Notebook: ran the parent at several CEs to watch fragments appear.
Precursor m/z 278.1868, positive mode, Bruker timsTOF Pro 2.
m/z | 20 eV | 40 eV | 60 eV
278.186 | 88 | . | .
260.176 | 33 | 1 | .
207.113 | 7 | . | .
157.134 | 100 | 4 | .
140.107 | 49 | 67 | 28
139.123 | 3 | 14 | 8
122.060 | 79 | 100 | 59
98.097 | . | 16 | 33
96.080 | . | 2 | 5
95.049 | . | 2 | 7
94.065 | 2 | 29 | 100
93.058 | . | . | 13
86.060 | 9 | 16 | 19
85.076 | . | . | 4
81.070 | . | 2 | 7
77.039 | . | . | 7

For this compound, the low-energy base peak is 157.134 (C8H17N2O+) and the high-energy base peak is 94.065 (C6H8N+).
ADDUCT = [M+H]+
FORMULA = C15H23N3O2
SMILES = CC(=O)N1CCN(Cc2nc(C)ccc2O)C(C)(C)C1
